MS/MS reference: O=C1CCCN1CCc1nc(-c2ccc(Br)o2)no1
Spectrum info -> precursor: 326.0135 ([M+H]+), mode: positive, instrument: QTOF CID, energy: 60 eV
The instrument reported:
- 30-100%: 98.061 [C5H8NO+]
- 5-30%: 69.035 [C4H5O+] 70.067 [C4H8N+] 86.061 [C4H8NO+] 109.018
- 0-5%: 80.038 [C4H4N2+] 105.045 [C6H5N2+] 158.956
CCS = 162.8
